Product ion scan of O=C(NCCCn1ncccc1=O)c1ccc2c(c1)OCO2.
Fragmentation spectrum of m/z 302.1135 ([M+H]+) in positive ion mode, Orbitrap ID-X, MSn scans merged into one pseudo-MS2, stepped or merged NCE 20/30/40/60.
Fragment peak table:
BIG PEAKS (30-100%): 65.038 [C5H5+]; 149.023 [C8H5O3+]. MID-SIZE PEAKS (5-30%): 121.028 [C7H5O2+]; 137.071 [C7H9N2O+]; 206.081 [C11H12NO3+]; 302.114 [C15H16N3O4+]. SMALL PEAKS (0-5%): 109.039 [C5H5N2O+]; 139.039.
